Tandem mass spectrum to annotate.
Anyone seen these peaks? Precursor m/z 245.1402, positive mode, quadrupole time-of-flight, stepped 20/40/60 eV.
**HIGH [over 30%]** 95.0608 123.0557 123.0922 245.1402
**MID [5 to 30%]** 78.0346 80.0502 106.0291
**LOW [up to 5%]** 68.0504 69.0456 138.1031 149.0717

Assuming [M+H]+, subtracting the adduct gives 245.1402 - 1.0073 = 244.1329 Da for the neutral.
10 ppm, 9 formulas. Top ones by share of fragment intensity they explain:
C13H16N4O +2.1 ppm, 97%
C10H17FN4O2 -2.6 ppm, 92%
C11H21N2O2P -4.7 ppm, 91%
Formula C13H16N4O matches the most product ion signal (+2.1 ppm, 8 rings plus double bonds).
Candidate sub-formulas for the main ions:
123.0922 C7H11N2+, loss of C6H6N2O
123.0557 C6H7N2O+, loss of C7H10N2
95.0608 C5H7N2+, loss of C8H10N2O
80.0502 C5H6N+, loss of C8H11N3O
78.0346 C5H4N+, loss of C8H13N3O
Structure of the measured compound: N-[1-(1-ethyl-1H-pyrazol-4-yl)ethyl]pyridine-3-carboxamide, C13H16N4O, CCn1cc(C(C)NC(=O)c2cccnc2)cn1.
